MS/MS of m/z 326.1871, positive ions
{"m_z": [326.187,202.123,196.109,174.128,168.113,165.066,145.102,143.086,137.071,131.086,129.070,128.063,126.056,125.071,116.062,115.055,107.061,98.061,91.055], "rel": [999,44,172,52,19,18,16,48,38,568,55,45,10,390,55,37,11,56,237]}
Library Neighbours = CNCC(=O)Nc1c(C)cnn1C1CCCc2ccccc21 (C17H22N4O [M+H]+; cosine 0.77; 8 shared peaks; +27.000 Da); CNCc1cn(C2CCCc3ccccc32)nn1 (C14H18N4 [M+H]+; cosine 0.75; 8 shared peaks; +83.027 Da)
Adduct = [M+H]+
Neutral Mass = 325.1790
Candidate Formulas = C14H26F3N3S (-0.4 ppm), C19H23N3O2 (+2.4 ppm), C14H29FNO4P (-6.1 ppm); 28 CHNOPSFCl formulas within 10 ppm
Formula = C19H23N3O2
Rdbe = 10
Smiles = O=C(Cn1cnc(C)c(C)c1=O)N(C)C1CCCc2ccccc21
Instrument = Bruker timsTOF Pro 2
Collision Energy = 20/40/60 eV combined
Ccs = 183.5
